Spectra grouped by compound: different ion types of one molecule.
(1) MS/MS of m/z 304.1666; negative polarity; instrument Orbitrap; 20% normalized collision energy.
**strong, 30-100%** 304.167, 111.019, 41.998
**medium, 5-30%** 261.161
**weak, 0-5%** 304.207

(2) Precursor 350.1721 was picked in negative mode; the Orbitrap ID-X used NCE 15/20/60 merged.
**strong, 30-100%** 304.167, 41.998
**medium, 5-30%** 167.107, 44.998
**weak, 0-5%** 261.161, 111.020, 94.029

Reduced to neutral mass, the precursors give 305.1739 from 304.1666 as [M-H]-; 305.1739 from 350.1721 as [M+HCOO]-.
What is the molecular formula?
C16H23N3O3
Assign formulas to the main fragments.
from the [M+HCOO]- precursor, 304.167 C16H22N3O3-, 111.020 C4H3N2O2-, 41.998 CNO-
Q: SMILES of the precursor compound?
C(CNC(=O)C1CC1C1CCCCC1)n1ccc(=O)[nH]c1=O
